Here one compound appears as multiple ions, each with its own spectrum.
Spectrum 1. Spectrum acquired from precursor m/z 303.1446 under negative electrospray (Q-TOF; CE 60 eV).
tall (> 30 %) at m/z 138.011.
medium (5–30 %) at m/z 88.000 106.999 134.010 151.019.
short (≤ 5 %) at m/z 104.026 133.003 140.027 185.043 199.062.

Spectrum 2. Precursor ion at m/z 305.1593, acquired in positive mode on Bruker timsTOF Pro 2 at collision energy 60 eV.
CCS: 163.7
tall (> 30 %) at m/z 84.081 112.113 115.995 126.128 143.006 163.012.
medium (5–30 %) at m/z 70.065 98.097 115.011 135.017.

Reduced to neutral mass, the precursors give 304.1519 from 303.1446 as [M-H]-; 304.1520 from 305.1593 as [M+H]+.
Question: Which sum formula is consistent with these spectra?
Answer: C13H19F3N4O
Question: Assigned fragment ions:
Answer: from the [M-H]- precursor, 140.027 C5H3FN3O-; 138.011 C5HFN3O-; 134.010 C4HF3N2-
Question: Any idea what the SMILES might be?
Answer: CCCN1CCCC1CNC(=O)c1nc[nH]c1C(F)(F)F
